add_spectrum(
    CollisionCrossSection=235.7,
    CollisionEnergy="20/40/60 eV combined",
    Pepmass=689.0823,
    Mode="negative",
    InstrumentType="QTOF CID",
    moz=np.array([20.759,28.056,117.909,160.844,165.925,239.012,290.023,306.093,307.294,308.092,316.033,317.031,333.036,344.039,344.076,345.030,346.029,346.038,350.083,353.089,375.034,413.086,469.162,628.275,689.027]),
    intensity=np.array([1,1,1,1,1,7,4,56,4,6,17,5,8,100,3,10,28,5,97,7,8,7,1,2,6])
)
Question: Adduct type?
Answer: [2M-H]-
Question: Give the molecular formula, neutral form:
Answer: C15H12ClN5OS
Question: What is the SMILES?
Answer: CSc1ccc(Cl)c(C(=O)Nc2ccc(-c3nnn[nH]3)cc2)c1
